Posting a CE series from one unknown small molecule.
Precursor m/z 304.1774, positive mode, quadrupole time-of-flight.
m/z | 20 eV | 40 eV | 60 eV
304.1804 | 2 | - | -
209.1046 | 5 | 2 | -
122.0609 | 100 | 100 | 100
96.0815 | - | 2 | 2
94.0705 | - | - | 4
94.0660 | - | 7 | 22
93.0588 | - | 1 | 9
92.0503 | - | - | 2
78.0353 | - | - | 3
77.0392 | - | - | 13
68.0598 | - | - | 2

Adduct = [M+H]+
Fragments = 122.0609 C7H8NO+; 94.0660 C6H8N+; 77.0392 C6H5+
Formula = C15H21N5O2
Smiles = Cc1ccn(C)c1C(=O)N1CCCC(O)(Cn2ccnn2)C1
